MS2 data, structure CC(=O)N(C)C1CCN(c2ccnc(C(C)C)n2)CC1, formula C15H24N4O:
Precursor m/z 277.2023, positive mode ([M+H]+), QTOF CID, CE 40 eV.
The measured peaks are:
{112.0767 | 0.03 / 121.0768 | 0.03 / 138.1034 | 0.02 / 140.1081 | 0.07 / 150.1034 | 1.00 / 176.1195 | 0.08 / 204.1502 | 0.65 / 277.2030 | 0.14}
CCS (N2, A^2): 169.2
